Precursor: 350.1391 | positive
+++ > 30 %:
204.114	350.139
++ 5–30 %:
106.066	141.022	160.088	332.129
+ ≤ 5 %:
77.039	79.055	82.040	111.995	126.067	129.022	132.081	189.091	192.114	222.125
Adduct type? [M+H]+
Which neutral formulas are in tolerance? C16H20ClN5O2 (+3.6 ppm), C22H20FNS (+5.1 ppm), C15H28NO2PS2 (+5.5 ppm); 70 CHNOPSFCl formulas within 10 ppm
Which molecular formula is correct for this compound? C16H20ClN5O2
Give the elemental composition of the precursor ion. C16H21ClN5O2+
Annotated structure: OC1CC(c2nnc3n2CCOC3)CC1CNc1ncccc1Cl
Instrument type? Bruker timsTOF Pro 2
CE: stepped 20/40/60 eV
CCS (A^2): 179.3
